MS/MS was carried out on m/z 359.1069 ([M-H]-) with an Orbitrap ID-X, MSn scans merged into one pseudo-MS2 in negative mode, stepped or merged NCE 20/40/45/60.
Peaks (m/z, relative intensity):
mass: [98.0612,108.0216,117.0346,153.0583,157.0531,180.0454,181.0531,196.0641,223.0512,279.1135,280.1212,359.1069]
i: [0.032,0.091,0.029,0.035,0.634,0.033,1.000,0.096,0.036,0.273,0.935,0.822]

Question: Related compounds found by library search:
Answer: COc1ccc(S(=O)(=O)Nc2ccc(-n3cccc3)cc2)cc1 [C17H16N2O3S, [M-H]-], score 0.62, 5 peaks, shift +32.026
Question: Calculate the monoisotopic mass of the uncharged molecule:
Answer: 360.1144
Question: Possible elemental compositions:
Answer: C18H20N2O4S (-0.6 ppm), C18H23ClF2OS (+4.3 ppm), C21H19F3S (-4.9 ppm); 55 CHNOPSFCl formulas within 5 ppm
Question: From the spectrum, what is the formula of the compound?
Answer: C18H20N2O4S
Question: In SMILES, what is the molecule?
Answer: COc1ccc(S(=O)(=O)Nc2cccc(N3CCCCC3=O)c2)cc1
